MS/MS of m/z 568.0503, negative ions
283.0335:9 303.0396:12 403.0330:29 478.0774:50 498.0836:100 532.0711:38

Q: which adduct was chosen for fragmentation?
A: [M+Cl]-
Q: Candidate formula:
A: C23H15F8N3OS
Q: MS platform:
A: Orbitrap ID-X
Q: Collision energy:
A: NCE 20%
